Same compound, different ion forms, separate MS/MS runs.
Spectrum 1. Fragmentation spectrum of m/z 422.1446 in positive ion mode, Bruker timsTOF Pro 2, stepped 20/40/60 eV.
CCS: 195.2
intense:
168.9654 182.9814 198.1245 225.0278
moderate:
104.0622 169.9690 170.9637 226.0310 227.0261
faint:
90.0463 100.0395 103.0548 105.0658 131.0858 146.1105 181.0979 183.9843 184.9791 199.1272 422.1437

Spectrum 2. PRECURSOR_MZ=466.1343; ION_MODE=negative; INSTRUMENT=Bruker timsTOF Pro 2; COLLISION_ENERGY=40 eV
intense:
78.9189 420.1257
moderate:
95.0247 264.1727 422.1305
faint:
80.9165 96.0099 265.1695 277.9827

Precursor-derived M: 421.1373 from 422.1446 as [M+H]+; 421.1361 from 466.1343 as [M+HCOO]-.
formula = C20H28BrN3O2
fragments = from the [M+HCOO]- precursor, 420.1257 C20H27BrN3O2-; 264.1727 C14H22N3O2-; 95.0247 C4H3N2O-; 78.9189 Br-
smiles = CC(C)C(C)(NC(=O)CCc1nc(C(C)(C)C)no1)c1ccc(Br)cc1
